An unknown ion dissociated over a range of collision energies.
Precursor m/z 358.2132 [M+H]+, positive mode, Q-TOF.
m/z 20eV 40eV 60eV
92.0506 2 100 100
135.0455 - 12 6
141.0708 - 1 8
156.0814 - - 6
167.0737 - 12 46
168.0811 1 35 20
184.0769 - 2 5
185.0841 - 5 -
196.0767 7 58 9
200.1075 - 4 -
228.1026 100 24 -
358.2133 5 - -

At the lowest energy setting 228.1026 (C14H14NO2+) is the base peak; at the highest, 92.0506 (C6H6N+) is.
Fragments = 228.1026 C14H14NO2+, 196.0767 C13H10NO+, 168.0811 C12H10N+, 167.0737 C12H9N+, 135.0455 C8H7O2+, 92.0506 C6H6N+
Formula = C20H27N3O3
Smiles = COc1cc(CNCC2CN(C)CCO2)ccc1OCc1ccncc1
